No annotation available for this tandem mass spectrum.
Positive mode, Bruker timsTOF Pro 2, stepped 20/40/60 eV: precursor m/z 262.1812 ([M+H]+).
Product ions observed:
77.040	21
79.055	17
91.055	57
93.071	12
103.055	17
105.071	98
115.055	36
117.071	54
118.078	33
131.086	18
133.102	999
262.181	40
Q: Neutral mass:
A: 261.1729
Q: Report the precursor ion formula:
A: C16H24NO2+
Q: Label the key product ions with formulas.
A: 133.102 C10H13+; 117.071 C9H9+; 115.055 C9H7+; 105.071 C8H9+; 91.055 C7H7+
Q: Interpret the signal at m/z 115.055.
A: C9H7+
Q: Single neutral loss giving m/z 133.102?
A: C6H11NO2
Q: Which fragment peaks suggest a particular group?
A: 91.055 = benzyl/tropylium, 77.040 = phenyl
Q: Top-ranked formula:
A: C16H23NO2
Q: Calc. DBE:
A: 6
Q: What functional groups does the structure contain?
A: carboxylic acid, tertiary amine, benzene ring, piperidine
Q: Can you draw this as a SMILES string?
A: Cc1cc(C)c(CN2CCCC(C(=O)O)C2)c(C)c1
